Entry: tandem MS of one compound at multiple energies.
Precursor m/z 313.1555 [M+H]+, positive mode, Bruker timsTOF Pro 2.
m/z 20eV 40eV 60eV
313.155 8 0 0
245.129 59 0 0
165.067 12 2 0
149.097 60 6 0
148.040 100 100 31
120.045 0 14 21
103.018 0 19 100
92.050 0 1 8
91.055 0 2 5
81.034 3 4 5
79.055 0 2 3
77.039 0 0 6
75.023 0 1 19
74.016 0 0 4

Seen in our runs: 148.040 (C8H6NO2+) tops the low-energy scan, 103.018 (C7H3O+) tops the high-energy scan.
Question: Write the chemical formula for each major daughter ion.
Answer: 245.129 C14H17N2O2+; 165.067 C8H9N2O2+; 149.097 C10H13O+; 148.040 C8H6NO2+; 120.045 C7H6NO+; 103.018 C7H3O+; 75.023 C6H3+
Question: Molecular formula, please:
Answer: C18H20N2O3
Question: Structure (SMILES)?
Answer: CC1CCN(C(=O)c2ccc(C(N)=O)cc2)C(c2ccco2)C1
